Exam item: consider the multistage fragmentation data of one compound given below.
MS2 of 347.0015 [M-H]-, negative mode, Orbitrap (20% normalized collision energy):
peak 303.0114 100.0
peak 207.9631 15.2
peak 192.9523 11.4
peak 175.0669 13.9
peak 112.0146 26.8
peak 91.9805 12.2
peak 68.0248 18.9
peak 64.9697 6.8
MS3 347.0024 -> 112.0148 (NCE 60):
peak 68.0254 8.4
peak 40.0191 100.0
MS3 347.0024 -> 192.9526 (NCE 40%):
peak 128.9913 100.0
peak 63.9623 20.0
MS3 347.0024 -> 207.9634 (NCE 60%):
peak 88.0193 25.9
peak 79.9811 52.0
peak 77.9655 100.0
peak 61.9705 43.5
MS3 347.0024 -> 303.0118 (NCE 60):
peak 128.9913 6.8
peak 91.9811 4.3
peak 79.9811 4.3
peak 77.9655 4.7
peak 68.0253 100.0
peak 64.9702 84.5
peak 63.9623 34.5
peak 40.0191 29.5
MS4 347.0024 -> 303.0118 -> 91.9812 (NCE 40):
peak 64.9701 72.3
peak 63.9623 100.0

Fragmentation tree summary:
C11H9ClFN4O4S- -(C8H7ClFNO2S)-> C3H2N3O2-
C11H9ClFN4O4S- -(CO2)-> C10H9ClFN4O2S- -(C9H7ClFN3)-> CH2NO2S-
Formula: C11H10ClFN4O4S
Smiles: O=C(O)c1cn(CCNS(=O)(=O)c2ccc(F)c(Cl)c2)nn1
